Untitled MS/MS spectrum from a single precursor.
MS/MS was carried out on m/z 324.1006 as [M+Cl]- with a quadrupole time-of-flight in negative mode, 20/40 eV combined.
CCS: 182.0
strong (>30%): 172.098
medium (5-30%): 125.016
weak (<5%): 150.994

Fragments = 172.098 C8H14NO3-
Formula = C16H19NO4
Smiles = CC(c1cc2ccccc2o1)N(C)C(=O)CCCC(=O)O
